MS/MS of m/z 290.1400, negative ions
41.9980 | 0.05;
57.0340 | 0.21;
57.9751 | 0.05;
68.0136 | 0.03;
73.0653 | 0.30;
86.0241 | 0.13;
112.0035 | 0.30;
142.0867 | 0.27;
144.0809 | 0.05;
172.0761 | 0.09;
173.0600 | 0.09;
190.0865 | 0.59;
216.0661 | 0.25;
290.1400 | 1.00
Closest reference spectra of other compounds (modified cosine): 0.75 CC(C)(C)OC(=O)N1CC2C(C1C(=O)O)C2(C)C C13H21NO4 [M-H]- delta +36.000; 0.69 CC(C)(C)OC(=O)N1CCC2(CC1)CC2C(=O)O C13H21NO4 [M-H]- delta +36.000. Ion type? [M-H]-. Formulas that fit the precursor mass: C16H21NO4 (+0.7 ppm), C14H23F2NOS (+1.5 ppm), C11H22ClN5O2 (+3.7 ppm); 8 CHNOPSFCl formulas within 5 ppm. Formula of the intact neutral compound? C16H21NO4. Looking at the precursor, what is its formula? C16H20NO4-. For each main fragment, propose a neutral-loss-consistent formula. 216.0661 C12H10NO3-, 190.0865 C11H12NO2-, 142.0867 C7H12NO2-, 112.0035 C4H2NO3-, 73.0653 C4H9O-. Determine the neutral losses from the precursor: C5H8O2 (a Boc group, as isobutene + CO2) to 190.0865. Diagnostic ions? 41.9980 = cyanate. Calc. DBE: 7. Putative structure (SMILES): CC(C)(C)OC(=O)N1CC(c2ccccc2)CC1C(=O)O. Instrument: Orbitrap ID-X. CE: merged NCE 20/30/60.
